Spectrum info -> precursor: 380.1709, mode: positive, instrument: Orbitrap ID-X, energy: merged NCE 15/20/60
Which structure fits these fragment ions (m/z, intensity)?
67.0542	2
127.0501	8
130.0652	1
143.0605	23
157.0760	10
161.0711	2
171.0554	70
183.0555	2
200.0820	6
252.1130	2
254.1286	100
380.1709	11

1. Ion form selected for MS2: [M+H]+
2. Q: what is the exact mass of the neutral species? 379.1644
3. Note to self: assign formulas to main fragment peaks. 254.1286 C15H16N3O+; 171.0554 C10H7N2O+; 157.0760 C10H9N2+; 143.0605 C9H7N2+; 127.0501 C5H7N2O2+
4. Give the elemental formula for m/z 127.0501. C5H7N2O2+
5. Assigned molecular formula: C20H21N5O3
6. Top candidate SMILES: c1cc(C(=O)N2CCC(Oc3ncc(OC)cn3)CC2)cc(-n2cccn2)c1
7. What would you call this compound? 5-methoxy-2-({1-[3-(1H-pyrazol-1-yl)benzoyl]piperidin-4-yl}oxy)pyrimidine
